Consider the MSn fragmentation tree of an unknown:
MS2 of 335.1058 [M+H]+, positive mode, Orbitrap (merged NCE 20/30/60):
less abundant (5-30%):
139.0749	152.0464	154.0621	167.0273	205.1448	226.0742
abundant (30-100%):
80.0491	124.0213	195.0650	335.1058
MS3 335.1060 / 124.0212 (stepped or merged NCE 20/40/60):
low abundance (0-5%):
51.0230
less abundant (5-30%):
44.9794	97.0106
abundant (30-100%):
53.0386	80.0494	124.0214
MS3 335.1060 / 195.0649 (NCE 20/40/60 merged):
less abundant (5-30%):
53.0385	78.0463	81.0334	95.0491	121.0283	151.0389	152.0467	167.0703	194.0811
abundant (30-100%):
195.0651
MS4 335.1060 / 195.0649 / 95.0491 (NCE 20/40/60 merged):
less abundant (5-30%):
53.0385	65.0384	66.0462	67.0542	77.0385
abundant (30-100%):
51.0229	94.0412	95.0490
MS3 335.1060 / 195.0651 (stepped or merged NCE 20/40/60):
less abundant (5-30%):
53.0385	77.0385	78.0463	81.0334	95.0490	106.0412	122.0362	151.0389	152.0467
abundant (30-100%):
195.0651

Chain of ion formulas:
C16H19N2O4S+, minus C10H13NO4 gives C6H6NS+
C16H19N2O4S+, minus C6H8N2S gives C10H11O4+
C16H19N2O4S+, minus C6H8N2S gives C10H11O4+
{"formula": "C16H18N2O4S", "smiles": "COc1cc(C(=O)NN=Cc2ccsc2C)cc(OC)c1OC"}
